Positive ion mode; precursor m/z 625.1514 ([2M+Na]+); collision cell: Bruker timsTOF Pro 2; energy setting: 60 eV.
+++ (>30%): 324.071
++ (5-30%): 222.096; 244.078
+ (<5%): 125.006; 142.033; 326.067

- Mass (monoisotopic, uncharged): 301.0806
- Empirical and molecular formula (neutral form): C13H19NO3S2
- Structure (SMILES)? Cc1ccsc1C(=O)NC1CCCC(S(C)(=O)=O)C1
